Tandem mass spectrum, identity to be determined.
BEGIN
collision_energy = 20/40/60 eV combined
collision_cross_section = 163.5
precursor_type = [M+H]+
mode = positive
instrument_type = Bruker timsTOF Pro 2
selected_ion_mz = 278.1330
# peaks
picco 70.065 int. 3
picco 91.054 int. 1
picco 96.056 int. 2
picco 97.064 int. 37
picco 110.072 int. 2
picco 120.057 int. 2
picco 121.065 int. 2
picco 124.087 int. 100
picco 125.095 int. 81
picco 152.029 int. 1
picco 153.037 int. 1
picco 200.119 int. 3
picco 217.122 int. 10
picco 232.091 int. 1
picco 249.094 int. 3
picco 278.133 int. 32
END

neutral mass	277.1249
precursor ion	C14H20N3OS+
fragments	249.094 C12H15N3OS+, 217.122 C12H15N3O+, 124.087 C6H10N3+
formula	C14H19N3OS
rdbe	7
groups	thioether, benzene ring
smiles	CCSc1ccccc1OCc1nnc(C)n1CC
